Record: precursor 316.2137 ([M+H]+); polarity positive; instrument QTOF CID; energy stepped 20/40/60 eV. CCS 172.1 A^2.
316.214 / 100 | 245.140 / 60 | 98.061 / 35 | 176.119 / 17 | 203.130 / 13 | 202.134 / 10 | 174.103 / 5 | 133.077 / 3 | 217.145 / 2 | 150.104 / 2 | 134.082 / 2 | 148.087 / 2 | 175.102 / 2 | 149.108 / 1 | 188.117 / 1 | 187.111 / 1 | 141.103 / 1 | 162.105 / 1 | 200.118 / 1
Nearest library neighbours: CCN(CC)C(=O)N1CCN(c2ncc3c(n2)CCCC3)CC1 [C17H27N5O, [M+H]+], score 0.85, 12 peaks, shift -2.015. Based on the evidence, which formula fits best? C17H25N5O. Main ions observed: 245.140 C13H17N4O+, 176.119 C10H14N3+, 98.061 C5H8NO+. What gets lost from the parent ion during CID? C4H9N (pyrrolidine) to 245.140. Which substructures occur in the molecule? urea, piperazine, pyrrolidine, pyrimidine. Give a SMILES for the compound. O=C(N1CCCC1)N1CCN(c2ncc3c(n2)CCCC3)CC1.
